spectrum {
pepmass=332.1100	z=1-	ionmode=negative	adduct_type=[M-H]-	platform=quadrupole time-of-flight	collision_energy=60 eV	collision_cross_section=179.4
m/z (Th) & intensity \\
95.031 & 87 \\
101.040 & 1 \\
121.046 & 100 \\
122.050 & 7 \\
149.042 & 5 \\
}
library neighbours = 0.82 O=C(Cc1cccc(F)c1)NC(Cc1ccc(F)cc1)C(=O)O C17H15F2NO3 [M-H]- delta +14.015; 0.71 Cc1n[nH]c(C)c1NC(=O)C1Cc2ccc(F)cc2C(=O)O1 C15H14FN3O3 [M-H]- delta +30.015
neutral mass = 333.1176
formula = C18H17F2NO3
fragments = 121.046 C8H6F-
smiles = C(=O)(OC)C(CNC(=O)c1ccc(F)cc1)Cc1ccc(F)cc1
name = methyl 3-[(4-fluorophenyl)formamido]-2-[(4-fluorophenyl)methyl]propanoate
